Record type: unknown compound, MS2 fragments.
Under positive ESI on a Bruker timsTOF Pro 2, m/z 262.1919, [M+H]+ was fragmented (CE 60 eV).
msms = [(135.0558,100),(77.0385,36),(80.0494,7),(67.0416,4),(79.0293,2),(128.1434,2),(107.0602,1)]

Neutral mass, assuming [M+H]+: 262.1919 - 1.0073 = 261.1846 Da.
Entry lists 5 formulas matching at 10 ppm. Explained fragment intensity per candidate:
C15H23N3O +2.0 ppm, 100%
C12H24FN3O2 -2.4 ppm, 4%
C13H28NO2P -4.4 ppm, 72%
C14H28ClNO -5.0 ppm, 69%
C8H20FN9 +7.9 ppm, 8%
C15H23N3O was retained as the molecular formula: +2.0 ppm, RDBE 6, best fragment agreement.
Given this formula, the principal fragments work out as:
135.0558 C7H7N2O+, loss of C8H17N
80.0494 C5H6N+, loss of C10H18N2O
77.0385 C6H5+, loss of C9H19N3O
67.0416 C4H5N+, loss of C11H19N2O
The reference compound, CCC1CCCN(C(=O)c2n[nH]c3c2CCC3)CC1, has the formula C15H23N3O.
